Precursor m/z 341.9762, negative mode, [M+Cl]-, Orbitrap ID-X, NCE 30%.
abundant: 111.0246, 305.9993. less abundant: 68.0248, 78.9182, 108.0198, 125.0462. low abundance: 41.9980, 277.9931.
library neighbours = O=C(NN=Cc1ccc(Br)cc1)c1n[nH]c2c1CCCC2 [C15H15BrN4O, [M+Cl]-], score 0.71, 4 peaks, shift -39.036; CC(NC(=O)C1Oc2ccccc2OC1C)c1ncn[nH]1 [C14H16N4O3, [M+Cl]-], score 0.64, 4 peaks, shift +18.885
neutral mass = 307.0069
formula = C11H10BrN5O
precursor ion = C11H10BrClN5O-
fragments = 305.9993 C11H9BrN5O-, 108.0198 C4H2N3O-, 68.0248 C2H2N3-
smiles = c1(C=NNC(=O)Cn2cncn2)cccc(Br)c1
